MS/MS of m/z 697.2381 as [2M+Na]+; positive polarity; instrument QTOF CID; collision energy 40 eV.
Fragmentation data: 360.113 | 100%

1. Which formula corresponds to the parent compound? C16H17F2N3O3
